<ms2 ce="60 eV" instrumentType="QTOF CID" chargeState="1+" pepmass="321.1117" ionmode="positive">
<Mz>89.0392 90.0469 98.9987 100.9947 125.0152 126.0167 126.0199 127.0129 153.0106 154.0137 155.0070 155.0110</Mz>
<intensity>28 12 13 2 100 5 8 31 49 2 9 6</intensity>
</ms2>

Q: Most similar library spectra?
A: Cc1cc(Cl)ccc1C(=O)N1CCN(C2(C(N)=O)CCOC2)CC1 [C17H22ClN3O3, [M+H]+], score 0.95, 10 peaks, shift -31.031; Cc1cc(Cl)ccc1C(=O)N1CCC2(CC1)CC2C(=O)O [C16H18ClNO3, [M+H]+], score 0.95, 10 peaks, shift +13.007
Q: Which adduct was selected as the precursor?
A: [M+H]+
Q: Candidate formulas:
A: C15H17ClN4O2 (+1.3 ppm), C13H16N6O2S (-3.5 ppm), C11H13ClN10 (+9.7 ppm); 71 CHNOPSFCl formulas within 10 ppm
Q: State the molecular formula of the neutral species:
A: C15H17ClN4O2
Q: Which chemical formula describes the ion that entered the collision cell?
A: C15H18ClN4O2+
Q: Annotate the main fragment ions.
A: 153.0106 C8H6ClO+, 125.0152 C7H6Cl+, 90.0469 C7H6+, 89.0392 C7H5+
Q: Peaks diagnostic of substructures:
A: 125.0152 = chlorobenzyl
Q: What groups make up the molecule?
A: amide, benzene ring, piperidine, aryl chloride
Q: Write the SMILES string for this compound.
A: c1(C(=O)N2CCCC(c3nc(=O)[nH][nH]3)C2)ccc(C)cc1Cl
